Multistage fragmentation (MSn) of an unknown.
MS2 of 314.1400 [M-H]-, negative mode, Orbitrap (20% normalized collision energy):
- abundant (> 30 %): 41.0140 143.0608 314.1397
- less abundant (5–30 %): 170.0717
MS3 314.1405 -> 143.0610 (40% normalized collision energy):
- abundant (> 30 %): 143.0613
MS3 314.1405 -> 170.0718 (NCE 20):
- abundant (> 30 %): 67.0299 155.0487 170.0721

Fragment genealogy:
C19H16N5- -(C10H9N3)-> C9H7N2-
C19H16N5- -(C9H8N2)-> C10H8N3-
Which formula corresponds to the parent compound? C19H17N5. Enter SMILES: N(C#N)C(=NC(C)c1ccccc1)Nc1cccc2ncccc12.
